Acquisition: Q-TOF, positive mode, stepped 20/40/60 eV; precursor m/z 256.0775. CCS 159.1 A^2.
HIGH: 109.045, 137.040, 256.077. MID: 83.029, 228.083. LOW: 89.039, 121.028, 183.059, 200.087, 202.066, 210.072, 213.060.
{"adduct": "[M+H-NH3]+", "formula": "C15H13FN2O2", "groups": "amide, benzene ring, aryl fluoride", "smiles": "Cc1c(F)cccc1C(=O)Nc1cccc(C(N)=O)c1"}
